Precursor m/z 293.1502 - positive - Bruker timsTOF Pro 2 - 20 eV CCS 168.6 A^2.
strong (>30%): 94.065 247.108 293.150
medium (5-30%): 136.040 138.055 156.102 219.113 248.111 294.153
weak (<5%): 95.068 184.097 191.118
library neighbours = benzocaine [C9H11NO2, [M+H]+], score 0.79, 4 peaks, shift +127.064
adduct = [M+H]+
neutral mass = 292.1423
formula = C15H20N2O4
smiles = CCOC(=O)C1CCCN(C(=O)c2cc(C3CC3)on2)C1
